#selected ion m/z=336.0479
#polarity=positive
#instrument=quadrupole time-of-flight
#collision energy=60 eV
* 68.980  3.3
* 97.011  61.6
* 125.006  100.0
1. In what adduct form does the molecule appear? [M+H]+
2. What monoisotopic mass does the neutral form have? 335.0398
3. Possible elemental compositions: C12H14ClNO8 (-0.5 ppm), C8H10ClF4N5O3 (-0.6 ppm), C14H13N3O3S2 (+2.4 ppm), C11H9ClF3N5O2 (+2.8 ppm), C10H13N3O8S (-5.1 ppm); 97 CHNOPSFCl formulas within 10 ppm
4. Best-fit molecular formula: C14H13N3O3S2
5. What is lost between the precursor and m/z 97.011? C9H9N3O3S
6. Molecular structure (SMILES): Cc1cscc1-c1nc(-c2ccc(NS(C)(=O)=O)cc2)no1
